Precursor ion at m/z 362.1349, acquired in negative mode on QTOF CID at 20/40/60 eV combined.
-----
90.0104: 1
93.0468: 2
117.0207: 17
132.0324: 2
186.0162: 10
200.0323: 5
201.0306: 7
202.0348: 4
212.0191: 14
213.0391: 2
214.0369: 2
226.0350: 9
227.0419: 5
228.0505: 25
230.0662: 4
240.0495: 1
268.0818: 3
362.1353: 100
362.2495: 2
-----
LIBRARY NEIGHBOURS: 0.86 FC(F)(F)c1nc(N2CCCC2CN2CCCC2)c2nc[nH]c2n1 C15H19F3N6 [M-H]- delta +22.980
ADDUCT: [M-H]-
CANDIDATE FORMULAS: C16H16F3N7 (+0.7 ppm), C9H24F2N7O2PS (+1.1 ppm), C23H22FNS (-9.7 ppm); 85 CHNOPSFCl formulas within 10 ppm
FORMULA: C16H16F3N7
NAME: 6-[4-(pyridin-2-yl)-1,4-diazepan-1-yl]-2-(trifluoromethyl)-9H-purine
SMILES: FC(F)(F)c1nc(N2CCCN(c3ccccn3)CC2)c2nc[nH]c2n1
